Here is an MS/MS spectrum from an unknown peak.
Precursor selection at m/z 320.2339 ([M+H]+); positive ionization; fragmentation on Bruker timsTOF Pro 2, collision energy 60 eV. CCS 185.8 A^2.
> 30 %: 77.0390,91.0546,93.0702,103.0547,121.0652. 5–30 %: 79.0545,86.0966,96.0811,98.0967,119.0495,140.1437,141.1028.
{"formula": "C18H29N3O2", "name": "1-{[1-(propan-2-yl)piperidin-3-yl]methyl}-3-(4,5,6,7-tetrahydro-1-benzofuran-4-yl)urea", "smiles": "CC(C)N1CCCC(CNC(=O)NC2CCCc3occc32)C1"}
